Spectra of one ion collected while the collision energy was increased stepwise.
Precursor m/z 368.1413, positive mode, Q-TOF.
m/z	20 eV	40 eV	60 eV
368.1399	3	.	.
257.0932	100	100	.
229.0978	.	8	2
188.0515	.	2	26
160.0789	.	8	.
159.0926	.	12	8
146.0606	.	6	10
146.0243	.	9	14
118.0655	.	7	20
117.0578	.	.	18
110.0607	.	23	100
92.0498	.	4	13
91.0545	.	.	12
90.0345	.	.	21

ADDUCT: [M+H]+
FRAGMENTS: 257.0932 C14H13N2O3+; 146.0606 C9H8NO+; 118.0655 C8H8N+; 117.0578 C8H7N+; 92.0498 C6H6N+
FORMULA: C20H18FN3O3
SMILES: Cc1noc(C)c1CC(=O)Nc1cccc(C(=O)Nc2cccc(F)c2)c1
